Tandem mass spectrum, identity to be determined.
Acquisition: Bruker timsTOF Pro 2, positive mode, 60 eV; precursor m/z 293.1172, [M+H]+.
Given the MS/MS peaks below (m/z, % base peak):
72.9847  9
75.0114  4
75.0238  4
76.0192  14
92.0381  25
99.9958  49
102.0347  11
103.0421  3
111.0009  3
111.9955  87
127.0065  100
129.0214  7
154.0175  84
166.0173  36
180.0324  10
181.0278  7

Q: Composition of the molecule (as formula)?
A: C14H17ClN4O
Q: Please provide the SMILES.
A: N(Cc1nnc2ccc(Cl)cn12)C(=O)C(C)CC(=C)C
